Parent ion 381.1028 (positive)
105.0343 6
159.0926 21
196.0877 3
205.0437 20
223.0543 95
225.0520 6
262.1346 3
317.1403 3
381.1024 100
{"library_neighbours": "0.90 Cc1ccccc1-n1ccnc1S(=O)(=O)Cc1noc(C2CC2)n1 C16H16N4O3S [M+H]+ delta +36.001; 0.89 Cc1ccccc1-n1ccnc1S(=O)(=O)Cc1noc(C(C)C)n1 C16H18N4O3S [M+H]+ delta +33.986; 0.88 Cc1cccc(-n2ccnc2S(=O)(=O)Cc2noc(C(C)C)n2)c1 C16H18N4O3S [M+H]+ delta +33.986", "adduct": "[M+H]+", "neutral_mass": "380.0943", "formula": "C19H16N4O3S", "precursor_ion": "C19H17N4O3S+", "groups": "sulfone, benzene ring, imidazole", "smiles": "c1ccc(-n2ccnc2S(=O)(=O)Cc2noc(-c3ccccc3)n2)c(C)c1", "name": "3-({[1-(2-methylphenyl)-1H-imidazol-2-yl]sulfonyl}methyl)-5-phenyl-1,2,4-oxadiazole", "instrument": "Bruker timsTOF Pro 2", "collision_energy": "20 eV", "ccs": "185.3"}
